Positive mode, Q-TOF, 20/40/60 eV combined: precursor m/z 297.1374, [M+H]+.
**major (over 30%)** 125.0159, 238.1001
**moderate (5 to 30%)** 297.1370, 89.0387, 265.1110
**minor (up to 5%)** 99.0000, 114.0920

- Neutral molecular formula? C15H21ClN2O2
- What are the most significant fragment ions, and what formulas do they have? 265.1110 C14H18ClN2O+; 238.1001 C13H17ClNO+; 125.0159 C7H6Cl+; 89.0387 C7H5+
- So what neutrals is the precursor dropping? CH4O (methanol) to 265.1110
- Are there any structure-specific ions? 125.0159 = chlorobenzyl
- Predicted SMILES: CNC(=O)C1(COC)CCCN1Cc1ccc(Cl)cc1
- What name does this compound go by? 1-[(4-chlorophenyl)methyl]-2-(methoxymethyl)-N-methylpyrrolidine-2-carboxamide
